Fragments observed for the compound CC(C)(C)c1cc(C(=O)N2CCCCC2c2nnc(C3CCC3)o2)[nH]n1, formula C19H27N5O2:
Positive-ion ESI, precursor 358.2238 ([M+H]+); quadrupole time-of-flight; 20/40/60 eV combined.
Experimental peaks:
84.0817	13	C5H10N+
108.0689	2	C6H8N2+
136.0640	4
151.0875	100	C8H11N2O+
234.1609	54	C13H20N3O+
275.1509	4
358.2243	11	C19H28N5O2+
CCS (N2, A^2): 196.6
